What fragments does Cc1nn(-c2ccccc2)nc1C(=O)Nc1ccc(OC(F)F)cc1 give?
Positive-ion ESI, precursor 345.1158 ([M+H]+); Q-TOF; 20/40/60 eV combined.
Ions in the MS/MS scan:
> 30 % | 186.067
5–30 % | 77.039 [C6H5+] 117.045
≤ 5 % | 90.034 [C6H4N+] 103.055 345.116 [C17H15F2N4O2+]
Collision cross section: 183.7
